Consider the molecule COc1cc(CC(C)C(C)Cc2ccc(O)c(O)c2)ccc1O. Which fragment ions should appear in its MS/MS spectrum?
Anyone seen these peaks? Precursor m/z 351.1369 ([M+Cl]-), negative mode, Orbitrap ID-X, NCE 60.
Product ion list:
strong (>30%): 122.037 [C7H6O2-] 149.061 [C9H9O2-]
medium (5-30%): 121.029 [C7H5O2-] 135.045 [C8H7O2-]
weak (<5%): 137.024 177.092 [C11H13O2-] 315.159 [C19H23O4-]
